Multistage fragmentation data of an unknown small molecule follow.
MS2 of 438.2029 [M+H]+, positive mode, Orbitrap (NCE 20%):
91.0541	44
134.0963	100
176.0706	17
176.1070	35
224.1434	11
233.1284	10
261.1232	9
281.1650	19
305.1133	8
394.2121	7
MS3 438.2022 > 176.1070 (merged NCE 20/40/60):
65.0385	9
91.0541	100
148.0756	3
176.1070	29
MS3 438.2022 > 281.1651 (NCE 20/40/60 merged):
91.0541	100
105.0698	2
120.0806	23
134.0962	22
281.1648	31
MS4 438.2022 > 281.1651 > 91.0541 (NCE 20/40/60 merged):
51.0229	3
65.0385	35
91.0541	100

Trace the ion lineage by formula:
C24H28N3O5+ -(C13H14N2O4)-> C11H14NO+
- Chemical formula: C24H27N3O5
- Which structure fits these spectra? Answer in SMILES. O=C(NCC(=O)N1CCc2ccccc2C1)C1CC(O)CN1C(=O)OCc1ccccc1
